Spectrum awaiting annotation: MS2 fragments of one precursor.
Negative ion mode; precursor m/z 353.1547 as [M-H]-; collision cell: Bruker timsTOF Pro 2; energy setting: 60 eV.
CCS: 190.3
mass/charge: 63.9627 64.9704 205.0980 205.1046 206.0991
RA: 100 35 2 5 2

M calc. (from [M-H]-): 353.1547 + 1.0073 = 354.1620 Da
Formula: C17H26N2O4S, +1.8 ppm, RDBE 6 (one of 61 candidates at 10 ppm).
Product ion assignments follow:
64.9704 HO2S-, loss of C17H24N2O2
63.9627 O2S-, loss of C17H25N2O2
Pretty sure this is CCc1ccc(C(=O)O)cc1S(=O)(=O)N1CCN(CC(C)C)CC1 - formula checks out as C17H26N2O4S.
